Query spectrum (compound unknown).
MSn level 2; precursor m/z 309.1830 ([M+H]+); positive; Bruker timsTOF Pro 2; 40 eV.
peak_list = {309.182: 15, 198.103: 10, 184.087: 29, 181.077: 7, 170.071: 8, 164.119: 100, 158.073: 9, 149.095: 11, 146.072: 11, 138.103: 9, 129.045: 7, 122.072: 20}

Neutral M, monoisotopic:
308.1749
The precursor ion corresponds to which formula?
C17H21N6+
Which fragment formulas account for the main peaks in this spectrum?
184.087 C11H10N3+; 164.119 C9H14N3+; 122.072 C6H8N3+
m/z 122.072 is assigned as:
C6H8N3+
What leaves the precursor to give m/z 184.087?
C6H11N3
Which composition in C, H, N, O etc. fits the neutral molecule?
C17H20N6
IHD?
11
Which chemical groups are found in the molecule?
aniline nitrogen, benzene ring
SMILES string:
CC(C)c1nc2n(n1)CC(Nc1cnc3ccccc3n1)CC2
